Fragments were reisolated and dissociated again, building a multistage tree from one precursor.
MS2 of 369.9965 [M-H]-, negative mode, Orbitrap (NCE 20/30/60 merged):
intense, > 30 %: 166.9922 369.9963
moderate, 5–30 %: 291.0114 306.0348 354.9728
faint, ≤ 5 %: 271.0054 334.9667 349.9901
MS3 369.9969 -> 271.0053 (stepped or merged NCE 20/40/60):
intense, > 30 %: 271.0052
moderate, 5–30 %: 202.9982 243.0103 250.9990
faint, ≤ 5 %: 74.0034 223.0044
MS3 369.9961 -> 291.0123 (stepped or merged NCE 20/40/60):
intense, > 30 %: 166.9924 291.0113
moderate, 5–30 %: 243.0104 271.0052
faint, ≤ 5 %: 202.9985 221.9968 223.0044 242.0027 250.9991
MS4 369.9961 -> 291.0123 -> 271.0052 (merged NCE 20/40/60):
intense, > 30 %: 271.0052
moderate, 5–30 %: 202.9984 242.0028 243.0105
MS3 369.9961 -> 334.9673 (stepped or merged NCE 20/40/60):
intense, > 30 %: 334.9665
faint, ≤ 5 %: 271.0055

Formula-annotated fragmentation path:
C13H6F6NO3S- -(CH4F)-> C12H2F5NO3S-
- Determine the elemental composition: C13H7F6NO3S
- What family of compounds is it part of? Benzenoids > Benzene and substituted derivatives > Sulfanilides
- Which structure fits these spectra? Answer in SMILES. COc1ccc(NS(=O)(=O)c2c(F)c(F)c(F)c(F)c2F)cc1F
- What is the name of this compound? Batabulin
